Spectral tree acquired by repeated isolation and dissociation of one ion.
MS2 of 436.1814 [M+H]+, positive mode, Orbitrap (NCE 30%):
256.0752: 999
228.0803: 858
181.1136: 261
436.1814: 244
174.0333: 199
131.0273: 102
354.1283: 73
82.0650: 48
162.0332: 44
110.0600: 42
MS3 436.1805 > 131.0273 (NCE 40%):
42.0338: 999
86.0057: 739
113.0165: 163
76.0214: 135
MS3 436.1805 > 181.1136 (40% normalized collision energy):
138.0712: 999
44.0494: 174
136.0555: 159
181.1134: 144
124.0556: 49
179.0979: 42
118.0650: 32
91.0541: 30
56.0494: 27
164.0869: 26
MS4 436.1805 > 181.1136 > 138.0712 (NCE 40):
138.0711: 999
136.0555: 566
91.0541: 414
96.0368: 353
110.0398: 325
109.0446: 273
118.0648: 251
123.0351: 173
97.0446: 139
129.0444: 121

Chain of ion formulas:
C20H27FN5O3S+ -(C10H13N3O3S)-> C10H14FN2+ -(C2H5N)-> C8H9FN+
{"formula": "C20H26FN5O3S", "smiles": "c1cc(F)ccc1N1CCN(C(=O)C2CCN(S(=O)(=O)c3cn(C)cn3)CC2)CC1", "name": "1-(4-FLUOROPHENYL)-4-{1-[(1-METHYL-1H-IMIDAZOL-4-YL)SULFONYL]PIPERIDINE-4-CARBONYL}PIPERAZINE"}
